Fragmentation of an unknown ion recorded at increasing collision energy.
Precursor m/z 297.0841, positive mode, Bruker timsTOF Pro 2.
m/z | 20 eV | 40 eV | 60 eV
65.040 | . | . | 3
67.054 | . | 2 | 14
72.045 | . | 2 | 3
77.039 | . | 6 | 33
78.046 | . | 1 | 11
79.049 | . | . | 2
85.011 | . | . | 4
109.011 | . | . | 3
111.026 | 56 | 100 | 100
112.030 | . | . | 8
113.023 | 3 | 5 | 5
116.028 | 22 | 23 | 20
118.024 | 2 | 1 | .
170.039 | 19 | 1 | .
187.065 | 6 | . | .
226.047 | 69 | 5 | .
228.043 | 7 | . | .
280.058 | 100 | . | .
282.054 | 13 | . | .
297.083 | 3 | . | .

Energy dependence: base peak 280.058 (C12H14N3OS2+) at low CE -> 111.026 (C6H7S+) at high CE.
1. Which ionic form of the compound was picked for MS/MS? [M+H]+
2. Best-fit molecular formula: C12H16N4OS2
3. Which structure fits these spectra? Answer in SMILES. C(N)(=O)CCSc1nnc(C)n1CCc1cccs1
4. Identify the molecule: 3-({5-methyl-4-[2-(thiophen-2-yl)ethyl]-4H-1,2,4-triazol-3-yl}sulfanyl)propanamide
